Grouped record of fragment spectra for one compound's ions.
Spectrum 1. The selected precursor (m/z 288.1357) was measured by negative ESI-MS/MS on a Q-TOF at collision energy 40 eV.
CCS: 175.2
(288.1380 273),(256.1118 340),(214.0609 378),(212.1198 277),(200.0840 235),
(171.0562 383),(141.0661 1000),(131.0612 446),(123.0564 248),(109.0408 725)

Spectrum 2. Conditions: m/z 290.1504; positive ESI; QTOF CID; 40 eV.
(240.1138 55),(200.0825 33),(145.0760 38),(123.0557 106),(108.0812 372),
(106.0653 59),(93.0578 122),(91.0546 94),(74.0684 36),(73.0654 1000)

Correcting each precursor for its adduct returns 289.1430 from 288.1357 as [M-H]-, 289.1431 from 290.1504 as [M+H]+.
FORMULA	C15H19N3O3
FRAGMENTS	from the [M+H]+ precursor, 123.0557 C6H7N2O+; 108.0812 C7H10N+; 93.0578 C6H7N+; 91.0546 C7H7+; 73.0654 C4H9O+
NAME	2-[5-(2-methoxypropan-2-yl)-1,2,4-oxadiazol-3-yl]-N-(4-methylphenyl)acetamide
SMILES	COC(C)(C)c1nc(CC(=O)Nc2ccc(C)cc2)no1
